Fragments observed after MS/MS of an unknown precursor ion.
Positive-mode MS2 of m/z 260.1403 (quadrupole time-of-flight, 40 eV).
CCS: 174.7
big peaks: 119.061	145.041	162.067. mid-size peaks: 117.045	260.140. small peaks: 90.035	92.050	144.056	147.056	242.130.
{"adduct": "[M+H]+", "formula": "C14H17N3O2", "smiles": "O=C(NC1CCC(O)CC1)c1ccc2[nH]cnc2c1"}
